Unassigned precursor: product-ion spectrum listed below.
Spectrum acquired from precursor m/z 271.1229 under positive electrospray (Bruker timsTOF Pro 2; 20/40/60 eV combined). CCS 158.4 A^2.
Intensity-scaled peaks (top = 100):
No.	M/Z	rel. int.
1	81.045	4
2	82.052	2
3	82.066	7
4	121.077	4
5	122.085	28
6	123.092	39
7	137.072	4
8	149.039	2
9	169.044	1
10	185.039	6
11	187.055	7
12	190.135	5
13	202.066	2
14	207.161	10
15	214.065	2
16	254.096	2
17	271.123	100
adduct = [M+H]+
fragments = 187.055 C7H11N2O2S+; 185.039 C7H9N2O2S+; 123.092 C7H11N2+; 122.085 C7H10N2+; 121.077 C7H9N2+
formula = C11H18N4O2S
rdbe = 5
smiles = NC1CCN(S(=O)(=O)c2cn3c(n2)CCCC3)C1
